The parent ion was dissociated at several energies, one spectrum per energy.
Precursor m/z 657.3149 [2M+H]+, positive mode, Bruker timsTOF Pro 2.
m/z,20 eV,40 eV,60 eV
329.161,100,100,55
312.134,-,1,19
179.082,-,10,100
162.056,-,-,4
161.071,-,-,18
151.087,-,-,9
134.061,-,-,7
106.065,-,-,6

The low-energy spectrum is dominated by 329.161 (C17H21N4O3+), the high-energy spectrum by 179.082 (C9H11N2O2+).
FRAGMENTS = 329.161 C17H21N4O3+, 312.134 C17H18N3O3+, 179.082 C9H11N2O2+, 161.071 C9H9N2O+
FORMULA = C17H20N4O3
SMILES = c1ccc(NC(=O)c2ncoc2C2CCNCC2)cc1NC(C)=O
